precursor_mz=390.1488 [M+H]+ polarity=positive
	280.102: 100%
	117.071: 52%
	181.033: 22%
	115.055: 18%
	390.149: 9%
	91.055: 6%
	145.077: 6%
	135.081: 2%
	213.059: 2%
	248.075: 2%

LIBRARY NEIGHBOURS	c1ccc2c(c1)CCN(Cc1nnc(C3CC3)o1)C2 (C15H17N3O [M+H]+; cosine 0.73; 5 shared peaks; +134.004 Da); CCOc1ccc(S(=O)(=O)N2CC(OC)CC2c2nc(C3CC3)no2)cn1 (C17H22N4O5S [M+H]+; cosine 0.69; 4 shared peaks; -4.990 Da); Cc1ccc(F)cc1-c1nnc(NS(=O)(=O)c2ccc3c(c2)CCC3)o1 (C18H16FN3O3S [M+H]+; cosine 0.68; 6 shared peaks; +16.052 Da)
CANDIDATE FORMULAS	C10H25FN7O4PS (+1.2 ppm), C19H23N3O4S (+1.5 ppm), C13H24N7O3PS (+4.2 ppm), C19H24ClN5S (-6.6 ppm), C12H24FN3O10 (-7.8 ppm); 111 CHNOPSFCl formulas within 10 ppm
FORMULA	C19H23N3O4S
FRAGMENTS	280.102 C14H18NO3S+; 181.033 C9H9O2S+; 145.077 C9H9N2+; 117.071 C9H9+; 115.055 C9H7+; 91.055 C7H7+
GROUPS	methoxy; sulfonamide; benzene ring; pyrrolidine
SMILES	n1oc(C2CC(OC)CN2S(=O)(=O)c2ccc3c(c2)CCC3)nc1C1CC1
INSTRUMENT	Bruker timsTOF Pro 2
COLLISION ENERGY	stepped 20/40/60 eV
CCS	189.1
